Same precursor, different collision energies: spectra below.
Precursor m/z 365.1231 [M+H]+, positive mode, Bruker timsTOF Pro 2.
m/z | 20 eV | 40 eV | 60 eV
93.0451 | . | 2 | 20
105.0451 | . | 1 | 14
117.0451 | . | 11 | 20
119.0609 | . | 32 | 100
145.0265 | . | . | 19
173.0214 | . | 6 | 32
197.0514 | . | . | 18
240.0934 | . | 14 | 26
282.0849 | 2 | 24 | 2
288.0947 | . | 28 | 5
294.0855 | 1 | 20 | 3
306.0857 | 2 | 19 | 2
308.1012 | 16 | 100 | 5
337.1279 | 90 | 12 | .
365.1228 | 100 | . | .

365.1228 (C17H16F3N4O2+) is most intense at low collision energy but is overtaken by 119.0609 (C7H7N2+) at high collision energy.
Base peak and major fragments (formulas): 337.1279 C16H16F3N4O+, 308.1012 C15H13F3N3O+, 306.0857 C15H11F3N3O+, 294.0855 C14H11F3N3O+, 288.0947 C15H12F2N3O+, 282.0849 C13H11F3N3O+, 173.0214 C8H4F3O+, 145.0265 C7H4F3+
Formula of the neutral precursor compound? C17H15F3N4O2
Report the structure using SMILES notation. O=C1CN(c2ccc(NC(=O)c3ccccc3C(F)(F)F)cn2)CCN1
